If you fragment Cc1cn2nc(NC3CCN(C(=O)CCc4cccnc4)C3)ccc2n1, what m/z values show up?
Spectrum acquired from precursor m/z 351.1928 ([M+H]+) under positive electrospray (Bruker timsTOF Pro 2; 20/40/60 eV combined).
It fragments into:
70.066|3 "C4H8N+", 92.050|5 "C6H6N+", 106.066|13 "C7H8N+", 134.061|8 "C8H8NO+", 134.072|4 "C7H8N3+", 148.075|2 "C9H10NO+", 149.083|19 "C7H9N4+", 173.083|4 "C9H9N4+", 175.100|4 "C9H11N4+", 189.114|4 "C10H13N4+", 201.115|6 "C11H13N4+", 218.141|10 "C11H16N5+", 351.193|100 "C19H23N6O+"
Collision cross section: 183.6
